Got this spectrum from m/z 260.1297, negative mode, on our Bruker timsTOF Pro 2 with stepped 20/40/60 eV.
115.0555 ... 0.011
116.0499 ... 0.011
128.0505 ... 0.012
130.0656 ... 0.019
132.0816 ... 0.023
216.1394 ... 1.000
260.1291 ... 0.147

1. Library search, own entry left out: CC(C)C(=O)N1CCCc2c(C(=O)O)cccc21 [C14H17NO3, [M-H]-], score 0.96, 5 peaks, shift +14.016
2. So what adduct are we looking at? [M-H]-
3. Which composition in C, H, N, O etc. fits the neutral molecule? C15H19NO3
4. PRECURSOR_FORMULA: C15H18NO3-
5. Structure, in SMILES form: CC(C)CC(=O)N1CCCc2c(C(=O)O)cccc21
